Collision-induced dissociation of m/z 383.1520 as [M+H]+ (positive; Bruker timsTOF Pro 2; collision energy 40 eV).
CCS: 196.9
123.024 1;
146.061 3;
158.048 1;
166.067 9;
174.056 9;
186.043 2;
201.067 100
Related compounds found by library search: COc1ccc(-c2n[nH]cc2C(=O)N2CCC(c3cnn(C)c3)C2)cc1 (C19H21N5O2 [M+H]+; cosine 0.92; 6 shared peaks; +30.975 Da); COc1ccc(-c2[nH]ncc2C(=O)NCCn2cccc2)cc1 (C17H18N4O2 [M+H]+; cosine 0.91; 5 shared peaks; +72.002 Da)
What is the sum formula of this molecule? C20H19FN4O3
Fragment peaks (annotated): 166.067 C9H9FNO+
Q: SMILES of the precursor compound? COc1ccc(-c2n[nH]cc2C(=O)NCCNC(=O)c2ccc(F)cc2)cc1
What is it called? 4-fluoro-N-(2-{[3-(4-methoxyphenyl)-1H-pyrazol-4-yl]formamido}ethyl)benzamide
